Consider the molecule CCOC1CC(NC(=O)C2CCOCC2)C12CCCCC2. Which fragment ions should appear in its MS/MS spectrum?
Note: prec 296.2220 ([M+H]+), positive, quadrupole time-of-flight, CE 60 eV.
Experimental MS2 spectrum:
strong (>30%): 67.0541 77.0386 79.0542 91.0543 93.0699 95.0856
medium (5-30%): 81.0699 121.1011
CCS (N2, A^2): 177.1
